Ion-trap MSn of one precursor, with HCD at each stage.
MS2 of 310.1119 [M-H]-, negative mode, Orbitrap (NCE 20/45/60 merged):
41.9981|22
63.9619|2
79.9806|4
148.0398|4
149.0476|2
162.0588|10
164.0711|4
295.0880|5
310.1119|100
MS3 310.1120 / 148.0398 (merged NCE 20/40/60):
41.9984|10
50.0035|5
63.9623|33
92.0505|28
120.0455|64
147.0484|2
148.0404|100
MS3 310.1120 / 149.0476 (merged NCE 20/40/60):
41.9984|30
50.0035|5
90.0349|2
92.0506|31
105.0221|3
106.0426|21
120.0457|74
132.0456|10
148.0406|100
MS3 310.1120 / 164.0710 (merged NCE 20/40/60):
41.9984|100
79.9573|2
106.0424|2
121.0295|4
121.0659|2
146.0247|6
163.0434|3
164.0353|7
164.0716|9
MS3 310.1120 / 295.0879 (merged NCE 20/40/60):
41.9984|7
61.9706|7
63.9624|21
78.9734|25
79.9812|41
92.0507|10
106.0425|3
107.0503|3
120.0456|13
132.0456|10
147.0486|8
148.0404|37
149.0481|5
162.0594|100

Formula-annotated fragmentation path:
C15H20NO4S-, minus C7H14O2S gives C8H6NO2-
C15H20NO4S-, minus C7H13O2S gives C8H7NO2-
C15H20NO4S-, minus C6H10O2S gives C9H10NO2-
C15H20NO4S-, minus CH3 gives C14H17NO4S-
Question: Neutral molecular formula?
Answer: C15H21NO4S
Question: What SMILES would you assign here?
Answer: COc1ccc(C(=O)NS(=O)(=O)C2CCCCC2)c(C)c1
